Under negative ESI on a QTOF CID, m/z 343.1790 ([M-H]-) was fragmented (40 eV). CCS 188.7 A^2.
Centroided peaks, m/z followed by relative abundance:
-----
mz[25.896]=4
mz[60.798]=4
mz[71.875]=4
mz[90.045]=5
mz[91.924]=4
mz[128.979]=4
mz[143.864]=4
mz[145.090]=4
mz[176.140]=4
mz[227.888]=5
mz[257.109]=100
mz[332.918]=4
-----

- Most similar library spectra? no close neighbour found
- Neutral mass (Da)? 344.1848
- Predicted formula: C18H24N4O3
- Major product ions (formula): 145.090 C10H11N-
- In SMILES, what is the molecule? CCNC(=O)N1CCN(C(=O)Cc2c[nH]c3ccc(OC)cc23)CC1
